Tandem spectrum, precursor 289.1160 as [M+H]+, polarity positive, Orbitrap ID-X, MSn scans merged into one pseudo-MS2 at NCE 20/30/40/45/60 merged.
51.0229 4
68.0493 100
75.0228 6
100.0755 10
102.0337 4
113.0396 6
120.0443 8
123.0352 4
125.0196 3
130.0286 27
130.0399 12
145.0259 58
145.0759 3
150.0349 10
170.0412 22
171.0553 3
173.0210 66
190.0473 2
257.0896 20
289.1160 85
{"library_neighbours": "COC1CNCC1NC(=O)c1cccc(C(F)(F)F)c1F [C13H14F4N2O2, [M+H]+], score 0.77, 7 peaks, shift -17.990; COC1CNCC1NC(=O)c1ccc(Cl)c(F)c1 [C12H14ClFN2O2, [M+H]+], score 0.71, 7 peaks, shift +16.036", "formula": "C13H15F3N2O2", "smiles": "COC1CNCC1NC(=O)c1ccccc1C(F)(F)F"}
